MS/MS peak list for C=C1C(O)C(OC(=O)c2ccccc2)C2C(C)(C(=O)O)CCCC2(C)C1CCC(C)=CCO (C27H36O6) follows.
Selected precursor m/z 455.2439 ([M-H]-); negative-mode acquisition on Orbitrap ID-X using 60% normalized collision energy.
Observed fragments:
(121.029,100) (C7H5O2-)
(60.993,61)
(157.102,18) (C12H13-)
(59.013,10) (C2H3O2-)
(173.133,8) (C13H17-)
(71.013,6) (C3H3O2-)
(155.086,6) (C12H11-)
(89.024,5) (C3H5O3-)
(69.034,3) (C4H5O-)
(169.102,3) (C13H13-)
(44.998,2) (CHO2-)
